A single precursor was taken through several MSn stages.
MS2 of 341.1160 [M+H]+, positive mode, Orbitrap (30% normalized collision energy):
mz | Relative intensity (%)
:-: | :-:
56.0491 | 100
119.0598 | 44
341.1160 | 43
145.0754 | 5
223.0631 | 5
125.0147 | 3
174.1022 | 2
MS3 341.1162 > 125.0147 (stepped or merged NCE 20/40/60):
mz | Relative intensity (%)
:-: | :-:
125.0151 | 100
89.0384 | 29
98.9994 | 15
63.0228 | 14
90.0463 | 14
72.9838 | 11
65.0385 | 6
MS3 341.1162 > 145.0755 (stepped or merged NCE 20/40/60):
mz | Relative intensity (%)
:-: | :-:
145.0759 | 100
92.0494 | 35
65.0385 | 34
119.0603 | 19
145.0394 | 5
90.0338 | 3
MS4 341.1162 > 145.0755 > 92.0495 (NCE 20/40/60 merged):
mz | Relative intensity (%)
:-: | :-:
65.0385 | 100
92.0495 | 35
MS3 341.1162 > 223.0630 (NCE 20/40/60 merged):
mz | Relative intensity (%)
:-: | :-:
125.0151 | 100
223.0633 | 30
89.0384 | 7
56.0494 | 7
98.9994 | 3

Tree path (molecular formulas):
C18H18ClN4O+ -(C11H12N4O)-> C7H6Cl+
C18H18ClN4O+ -(C9H9ClN2O)-> C9H9N2+ -(C3H3N)-> C6H6N+
C18H18ClN4O+ -(C7H6N2)-> C11H12ClN2O+
FORMULA: C18H17ClN4O
SMILES: O=C(NCc1ccc(Cl)cc1)N1CC(n2cnc3ccccc32)C1
